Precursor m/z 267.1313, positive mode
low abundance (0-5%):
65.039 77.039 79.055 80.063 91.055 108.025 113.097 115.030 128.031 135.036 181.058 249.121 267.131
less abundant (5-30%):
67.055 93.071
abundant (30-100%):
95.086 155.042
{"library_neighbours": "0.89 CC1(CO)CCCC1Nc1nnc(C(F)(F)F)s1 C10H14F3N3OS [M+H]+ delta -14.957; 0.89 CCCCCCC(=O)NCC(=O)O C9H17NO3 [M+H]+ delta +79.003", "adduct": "[M+H]+", "neutral_mass": "266.1231", "candidate_formulas": "C13H21ClF2O (-3.3 ppm), C14H16F2N2O (+3.6 ppm), C7H19N6O3P (-6.0 ppm), C10H23N2O2PS (+8.4 ppm); 18 CHNOPSFCl formulas within 10 ppm", "formula": "C14H16F2N2O", "smiles": "CC1(CO)CCCC1Nc1c(F)cc(C#N)cc1F", "instrument": "Bruker timsTOF Pro 2", "collision_energy": "stepped 20/40/60 eV", "ccs": "160.1"}
